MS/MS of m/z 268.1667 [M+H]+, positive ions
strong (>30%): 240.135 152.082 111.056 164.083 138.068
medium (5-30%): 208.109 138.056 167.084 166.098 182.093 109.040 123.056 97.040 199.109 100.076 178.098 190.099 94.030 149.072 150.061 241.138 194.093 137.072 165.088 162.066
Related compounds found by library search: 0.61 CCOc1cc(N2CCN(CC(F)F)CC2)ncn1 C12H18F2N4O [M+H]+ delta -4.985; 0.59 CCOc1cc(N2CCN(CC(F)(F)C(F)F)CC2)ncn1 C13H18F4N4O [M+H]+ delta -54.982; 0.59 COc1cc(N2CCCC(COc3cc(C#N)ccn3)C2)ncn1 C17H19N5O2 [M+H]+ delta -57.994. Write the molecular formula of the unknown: C13H21N3O3. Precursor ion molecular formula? C13H22N3O3+. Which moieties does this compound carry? methoxy, morpholine, pyrimidine. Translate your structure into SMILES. CCOc1cc(N2CCOC(COC)C2)nc(C)n1. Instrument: Bruker timsTOF Pro 2. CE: 40 eV.
